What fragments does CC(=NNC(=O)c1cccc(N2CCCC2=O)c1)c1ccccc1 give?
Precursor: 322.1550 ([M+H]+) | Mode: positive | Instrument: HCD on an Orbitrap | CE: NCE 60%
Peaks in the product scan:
Low abundance, up to 5%: 51.0228 [C4H3+],91.0538,115.0539 [C9H7+] | Less abundant, 5 to 30%: 53.0384 [C4H5+],77.0383 [C6H5+],160.0754 [C10H10NO+],178.0861,188.0703 [C11H10NO2+] | Abundant, over 30%: 95.0488,105.0444 [C6H5N2+],118.0648 [C8H8N+]
